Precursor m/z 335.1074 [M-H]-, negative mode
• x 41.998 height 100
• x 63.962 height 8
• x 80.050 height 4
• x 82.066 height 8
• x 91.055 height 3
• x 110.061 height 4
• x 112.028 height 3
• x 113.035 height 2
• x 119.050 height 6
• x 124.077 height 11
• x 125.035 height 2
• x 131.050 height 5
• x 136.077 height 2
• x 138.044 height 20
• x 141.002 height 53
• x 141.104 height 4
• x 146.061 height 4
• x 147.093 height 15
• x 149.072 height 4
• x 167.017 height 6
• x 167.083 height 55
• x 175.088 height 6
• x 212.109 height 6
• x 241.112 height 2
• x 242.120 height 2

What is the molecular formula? C16H20N2O4S. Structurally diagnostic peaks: 41.998 = cyanate. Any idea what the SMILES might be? CNC(=O)C1(NC(=O)C2Cc3ccccc3S2(=O)=O)CCCC1. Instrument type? Orbitrap ID-X. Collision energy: 60% (normalized).
